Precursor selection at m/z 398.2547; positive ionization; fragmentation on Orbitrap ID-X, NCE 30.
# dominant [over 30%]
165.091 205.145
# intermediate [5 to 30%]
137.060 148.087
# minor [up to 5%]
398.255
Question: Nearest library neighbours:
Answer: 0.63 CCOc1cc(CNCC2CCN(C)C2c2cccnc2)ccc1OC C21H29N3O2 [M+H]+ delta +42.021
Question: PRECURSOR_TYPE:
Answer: [M+H]+
Question: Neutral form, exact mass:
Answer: 397.2478
Question: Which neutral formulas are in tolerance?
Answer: C14H35N7O4S (+0.8 ppm), C22H31N5O2 (-0.9 ppm), C14H33ClFN9O (-1.6 ppm), C21H35NO6 (+2.5 ppm), C16H36ClN5O4 (+4.6 ppm); 17 CHNOPSFCl formulas within 5 ppm
Question: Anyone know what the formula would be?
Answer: C22H31N5O2
Question: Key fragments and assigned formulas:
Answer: 205.145 C11H17N4+; 165.091 C10H13O2+; 148.087 C8H10N3+; 137.060 C8H9O2+
Question: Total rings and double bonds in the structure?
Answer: 10
Question: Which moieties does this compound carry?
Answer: methoxy; tertiary amine; benzene ring; piperazine; pyrimidine
Question: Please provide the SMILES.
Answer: c1(N2CCN(C)CC2)ncc2c(n1)CCN(Cc1ccc(OCC)c(OC)c1)C2
Question: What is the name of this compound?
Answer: 1-{6-[(4-ETHOXY-3-METHOXYPHENYL)METHYL]-5H,6H,7H,8H-PYRIDO[4,3-D]PYRIMIDIN-2-YL}-4-METHYLPIPERAZINE
